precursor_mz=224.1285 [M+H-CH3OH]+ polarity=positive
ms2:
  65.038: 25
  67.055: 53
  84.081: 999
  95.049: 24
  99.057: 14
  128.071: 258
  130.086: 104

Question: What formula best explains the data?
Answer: C13H21NO4
Question: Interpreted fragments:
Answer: 130.086 C6H12NO2+, 128.071 C6H10NO2+, 84.081 C5H10N+
Question: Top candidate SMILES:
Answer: COC1(CC(=O)N2CCCCC2C(=O)O)CCC1
Question: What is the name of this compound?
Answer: (2R)-1-[2-(1-methoxycyclobutyl)acetyl]piperidine-2-carboxylic acid
Question: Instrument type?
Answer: Bruker timsTOF Pro 2
Question: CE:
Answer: 40 eV
Question: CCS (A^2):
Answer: 147.8
